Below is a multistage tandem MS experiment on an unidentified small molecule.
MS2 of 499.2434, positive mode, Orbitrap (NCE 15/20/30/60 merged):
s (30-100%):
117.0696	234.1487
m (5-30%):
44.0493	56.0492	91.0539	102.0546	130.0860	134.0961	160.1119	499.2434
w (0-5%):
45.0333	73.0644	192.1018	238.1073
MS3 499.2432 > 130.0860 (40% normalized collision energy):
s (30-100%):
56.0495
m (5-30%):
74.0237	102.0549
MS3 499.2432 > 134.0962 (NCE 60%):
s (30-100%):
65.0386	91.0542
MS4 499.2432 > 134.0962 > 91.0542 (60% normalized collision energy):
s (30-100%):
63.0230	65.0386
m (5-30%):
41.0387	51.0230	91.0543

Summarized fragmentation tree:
C27H35N2O7+ -(C21H23NO5)-> C6H12NO2+
C27H35N2O7+ -(C18H23NO7)-> C9H12N+ -(C2H5N)-> C7H7+
Adduct: [M+H]+
Formula: C27H34N2O7
Class: Carboxylic acids and derivatives / Amino acids, peptides, and analogues
Name: Moexipril
Smiles: N1(C(=O)C(C)NC(CCc2ccccc2)C(=O)OCC)Cc2cc(OC)c(OC)cc2CC1C(=O)O
